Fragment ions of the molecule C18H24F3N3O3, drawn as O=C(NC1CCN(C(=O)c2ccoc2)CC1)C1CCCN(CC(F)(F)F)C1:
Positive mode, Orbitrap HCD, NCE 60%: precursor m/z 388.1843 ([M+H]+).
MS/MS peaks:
m/z = 55.0540 relInt = 0.07 id = C4H7+
m/z = 67.0539 relInt = 0.07 id = C5H7+
m/z = 95.0124 relInt = 0.82 id = C5H3O2+
m/z = 110.0209 relInt = 0.09 id = C3H3F3N+
m/z = 112.0366 relInt = 0.05 id = C3H5F3N+
m/z = 124.0380 relInt = 0.04
m/z = 126.0522 relInt = 0.05 id = C4H7F3N+
m/z = 138.0523 relInt = 0.21 id = C5H7F3N+
m/z = 166.0835 relInt = 1.00 id = C7H11F3N+
m/z = 178.0861 relInt = 0.11 id = C10H12NO2+
